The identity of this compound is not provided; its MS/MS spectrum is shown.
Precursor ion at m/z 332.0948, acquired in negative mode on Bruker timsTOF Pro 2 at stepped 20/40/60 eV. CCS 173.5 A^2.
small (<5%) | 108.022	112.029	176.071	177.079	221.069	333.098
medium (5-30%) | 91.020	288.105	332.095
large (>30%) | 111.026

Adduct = [M-H]-
Formula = C17H16FNO5
Smiles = O=C(O)C1CCCN1C(=O)c1ccc(COc2ccc(F)cc2)o1
